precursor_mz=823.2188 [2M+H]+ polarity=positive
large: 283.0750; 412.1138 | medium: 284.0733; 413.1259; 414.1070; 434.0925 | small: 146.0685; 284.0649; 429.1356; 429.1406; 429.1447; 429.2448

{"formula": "C18H19F2N3O4S", "fragments": "412.1138 C18H20F2N3O4S+", "smiles": "CCN(CC(=O)Nc1c(F)cccc1F)C(=O)c1cccc(NS(C)(=O)=O)c1", "instrument": "Bruker timsTOF Pro 2", "collision_energy": "20 eV", "ccs": "267.0"}
